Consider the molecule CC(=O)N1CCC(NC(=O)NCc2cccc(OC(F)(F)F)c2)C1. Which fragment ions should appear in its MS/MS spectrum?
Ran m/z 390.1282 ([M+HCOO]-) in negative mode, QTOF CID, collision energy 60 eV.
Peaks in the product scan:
{"mzs": [152.083, 125.072, 111.055, 110.072, 84.990], "intensities": [3.5, 3.6, 10.4, 6.1, 100.0], "label": ["C7H10N3O-", "C6H9N2O-", "C5H7N2O-", "C5H8N3-", "CF3O-"]}
